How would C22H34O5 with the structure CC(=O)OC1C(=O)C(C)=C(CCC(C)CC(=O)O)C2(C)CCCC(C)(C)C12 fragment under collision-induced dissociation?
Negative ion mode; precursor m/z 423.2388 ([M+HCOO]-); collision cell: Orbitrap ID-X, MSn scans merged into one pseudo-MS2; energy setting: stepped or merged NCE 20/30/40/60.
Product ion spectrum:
mz:59.0135 ab:0.20 [C2H3O2-] | mz:215.1433 ab:0.27 [C15H19O-] | mz:273.2205 ab:0.13 [C19H29O-] | mz:317.2101 ab:1.00 [C20H29O3-] | mz:377.2318 ab:0.23 [C22H33O5-]
